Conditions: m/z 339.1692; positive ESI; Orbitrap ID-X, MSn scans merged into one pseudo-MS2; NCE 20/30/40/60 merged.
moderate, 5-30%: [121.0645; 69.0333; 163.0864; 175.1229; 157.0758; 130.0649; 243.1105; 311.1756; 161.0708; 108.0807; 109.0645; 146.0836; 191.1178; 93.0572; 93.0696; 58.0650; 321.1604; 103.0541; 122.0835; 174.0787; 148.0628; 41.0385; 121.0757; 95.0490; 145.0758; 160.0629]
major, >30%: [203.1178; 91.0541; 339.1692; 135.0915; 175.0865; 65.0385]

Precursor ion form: [M+H]+. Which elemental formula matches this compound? C20H22N2O3. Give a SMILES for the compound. Cc1cccc(OCC(=O)Nc2cccc(NC(=O)C3CC3)c2C)c1.
